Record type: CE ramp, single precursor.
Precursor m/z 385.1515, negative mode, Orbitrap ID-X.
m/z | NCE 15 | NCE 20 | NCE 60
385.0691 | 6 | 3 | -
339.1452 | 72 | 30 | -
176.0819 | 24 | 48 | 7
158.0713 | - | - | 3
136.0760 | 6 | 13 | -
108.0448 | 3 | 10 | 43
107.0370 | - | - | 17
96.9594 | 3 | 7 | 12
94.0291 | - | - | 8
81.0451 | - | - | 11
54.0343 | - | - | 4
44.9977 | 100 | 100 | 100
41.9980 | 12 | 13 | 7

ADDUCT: [M+HCOO]-
FRAGMENTS: 339.1452 C18H19N4O3-, 108.0448 C6H6NO-, 81.0451 C4H5N2-, 41.9980 CNO-
FORMULA: C18H20N4O3
SMILES: CCOc1ccccc1NC(=O)NCc1ccc(-c2ccnn2C)o1
